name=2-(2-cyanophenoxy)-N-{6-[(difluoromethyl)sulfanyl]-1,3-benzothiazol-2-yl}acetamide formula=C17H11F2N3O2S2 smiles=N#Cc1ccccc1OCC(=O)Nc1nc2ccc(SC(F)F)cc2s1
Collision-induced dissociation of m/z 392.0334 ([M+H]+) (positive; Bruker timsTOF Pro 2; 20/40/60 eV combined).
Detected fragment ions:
strong (>30%): 180.990 245.002 392.034
medium (5-30%): 77.039 102.035 104.050 132.045 183.005 193.998 195.005 231.994 233.001 258.981
weak (<5%): 166.987 167.994 196.001
